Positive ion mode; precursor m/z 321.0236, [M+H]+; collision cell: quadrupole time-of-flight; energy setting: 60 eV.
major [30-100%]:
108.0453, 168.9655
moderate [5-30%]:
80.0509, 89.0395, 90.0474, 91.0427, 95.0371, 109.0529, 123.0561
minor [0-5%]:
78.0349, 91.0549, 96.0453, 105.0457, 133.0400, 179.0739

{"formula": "C14H13BrN2O2", "smiles": "O=C(Cc1ccc(Br)cc1)NCc1ccc(O)nc1"}
